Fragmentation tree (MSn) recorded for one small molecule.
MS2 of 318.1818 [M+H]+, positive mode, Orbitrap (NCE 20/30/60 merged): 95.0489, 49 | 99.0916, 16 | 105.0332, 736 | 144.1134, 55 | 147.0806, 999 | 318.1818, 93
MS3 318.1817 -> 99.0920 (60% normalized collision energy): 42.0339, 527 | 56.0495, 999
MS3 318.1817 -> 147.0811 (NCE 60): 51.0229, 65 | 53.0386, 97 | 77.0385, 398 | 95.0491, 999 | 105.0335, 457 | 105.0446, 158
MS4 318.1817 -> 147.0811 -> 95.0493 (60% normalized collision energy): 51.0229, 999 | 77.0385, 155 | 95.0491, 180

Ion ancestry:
C17H24N3O3+ -(C12H13NO3)-> C5H11N2+
C17H24N3O3+ -(C7H13N3O2)-> C10H11O+ -(C4H4)-> C6H7O+
So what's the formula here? C17H23N3O3
Structure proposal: NC(=O)CN1CCN(C(=O)C2(c3ccccc3)CCCO2)CC1
